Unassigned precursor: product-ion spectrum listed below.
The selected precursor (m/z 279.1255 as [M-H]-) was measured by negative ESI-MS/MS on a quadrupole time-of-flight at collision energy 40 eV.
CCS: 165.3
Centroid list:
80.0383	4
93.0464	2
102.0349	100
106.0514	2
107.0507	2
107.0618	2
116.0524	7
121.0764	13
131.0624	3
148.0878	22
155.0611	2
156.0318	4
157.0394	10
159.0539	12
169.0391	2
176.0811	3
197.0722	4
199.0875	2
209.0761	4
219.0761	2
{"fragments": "197.0722 C12H9N2O-; 157.0394 C9H5N2O-; 156.0318 C9H4N2O-; 148.0878 C8H10N3-; 121.0764 C7H9N2-; 116.0524 C8H6N-; 102.0349 C7H4N-; 80.0383 C4H4N2-", "formula": "C16H16N4O", "rdbe": "11", "smiles": "N#Cc1cccc(C(=O)N2CCCC(c3ccn[nH]3)C2)c1"}
